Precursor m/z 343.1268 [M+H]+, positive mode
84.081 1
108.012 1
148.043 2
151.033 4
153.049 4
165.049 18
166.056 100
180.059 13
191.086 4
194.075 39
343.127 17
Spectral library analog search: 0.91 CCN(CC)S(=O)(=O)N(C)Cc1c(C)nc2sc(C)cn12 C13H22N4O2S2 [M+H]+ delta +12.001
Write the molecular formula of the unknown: C14H22N4O2S2
Give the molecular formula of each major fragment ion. 194.075 C9H12N3S+, 166.056 C8H10N2S+, 165.049 C8H9N2S+
Which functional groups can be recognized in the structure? sulfonamide, piperidine, imidazole, thiazole
Annotated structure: Cc1cn2c(CN(C)S(=O)(=O)N3CCCCC3)c(C)nc2s1
Instrument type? Bruker timsTOF Pro 2
Energy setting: 40 eV
CCS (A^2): 176.3
